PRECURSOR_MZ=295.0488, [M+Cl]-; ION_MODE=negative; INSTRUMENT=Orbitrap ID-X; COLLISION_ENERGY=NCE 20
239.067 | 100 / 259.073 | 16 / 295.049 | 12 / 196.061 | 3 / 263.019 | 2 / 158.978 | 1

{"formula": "C10H13FN2O5", "fragments": "259.073 C10H12FN2O5-, 239.067 C10H11N2O5-, 196.061 C9H10NO4-", "smiles": "CC1(F)C(O)C(CO)OC1n1ccc(=O)[nH]c1=O"}
